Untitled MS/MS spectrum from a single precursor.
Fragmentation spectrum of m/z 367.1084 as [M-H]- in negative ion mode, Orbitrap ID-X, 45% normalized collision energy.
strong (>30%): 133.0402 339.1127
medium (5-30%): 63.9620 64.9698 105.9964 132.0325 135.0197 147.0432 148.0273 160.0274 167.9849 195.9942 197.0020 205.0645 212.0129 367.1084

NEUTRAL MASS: 368.1154
PRECURSOR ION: C15H19N4O5S-
FRAGMENTS: 339.1127 C14H19N4O4S-; 212.0129 C7H6N3O3S-; 205.0645 C7H13N2O3S-; 133.0402 C7H5N2O-; 132.0325 C7H4N2O-
NEUTRAL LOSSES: CO (carbon monoxide) to 339.1127
FORMULA: C15H20N4O5S
RDBE: 8
GROUPS: amide; sulfonamide; benzene ring
SMILES: CC(C)(C)NC(=O)C(C)NS(=O)(=O)c1ccc2[nH]c(=O)c(=O)[nH]c2c1
